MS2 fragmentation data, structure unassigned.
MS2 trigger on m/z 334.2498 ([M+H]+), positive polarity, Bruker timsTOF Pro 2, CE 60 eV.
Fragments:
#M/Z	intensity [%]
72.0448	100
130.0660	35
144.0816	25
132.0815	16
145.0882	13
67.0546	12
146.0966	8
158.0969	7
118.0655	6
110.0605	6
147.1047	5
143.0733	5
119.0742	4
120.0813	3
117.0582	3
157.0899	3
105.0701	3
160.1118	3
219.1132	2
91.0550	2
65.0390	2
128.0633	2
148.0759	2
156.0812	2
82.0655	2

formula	C19H31N3O2
smiles	Cc1c(COC(C)C)cccc1NC1CCN(C(=O)N(C)C)CC1
name	N,N-dimethyl-4-({2-methyl-3-[(propan-2-yloxy)methyl]phenyl}amino)piperidine-1-carboxamide
